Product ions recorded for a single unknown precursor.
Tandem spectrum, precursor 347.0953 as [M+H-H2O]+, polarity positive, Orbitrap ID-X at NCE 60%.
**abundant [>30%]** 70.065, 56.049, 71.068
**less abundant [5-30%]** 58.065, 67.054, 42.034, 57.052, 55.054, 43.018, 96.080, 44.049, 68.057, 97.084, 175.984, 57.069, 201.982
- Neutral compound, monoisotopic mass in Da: 364.0979
- Molecular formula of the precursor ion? C21H16ClN2O+
- Top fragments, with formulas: 44.049 C2H6N+; 42.034 C2H4N+
- Assign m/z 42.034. C2H4N+
- Mass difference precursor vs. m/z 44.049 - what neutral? C19H10ClNO
- Neutral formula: C21H17ClN2O2
- Rings/DBs: 14
- Substructures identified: amide; benzene ring; pyridine; aryl chloride
- Resolved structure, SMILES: O=C(c1ccc(=O)n(Cc2ccccc2Cl)c1)N1CCc2ccccc21
